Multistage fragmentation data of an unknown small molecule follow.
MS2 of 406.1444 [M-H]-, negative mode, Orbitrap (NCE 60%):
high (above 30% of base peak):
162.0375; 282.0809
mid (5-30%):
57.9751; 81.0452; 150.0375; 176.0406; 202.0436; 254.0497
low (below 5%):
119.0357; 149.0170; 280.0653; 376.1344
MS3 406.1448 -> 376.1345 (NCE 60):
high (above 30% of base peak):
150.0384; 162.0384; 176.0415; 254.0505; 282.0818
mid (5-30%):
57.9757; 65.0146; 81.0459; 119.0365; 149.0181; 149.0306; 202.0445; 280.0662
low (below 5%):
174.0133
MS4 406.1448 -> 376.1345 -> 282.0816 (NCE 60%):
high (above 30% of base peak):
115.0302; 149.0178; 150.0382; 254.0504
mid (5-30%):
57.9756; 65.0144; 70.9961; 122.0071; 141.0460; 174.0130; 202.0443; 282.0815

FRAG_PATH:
C20H20N7OS- -(CH2O)-> C19H18N7S- -(C5H6N2)-> C14H12N5S-
{"formula": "C20H21N7OS", "smiles": "Cn1cc(C(CO)Nc2nc(-c3cnccn3)nc3sc4c(c23)CCCC4)cn1"}
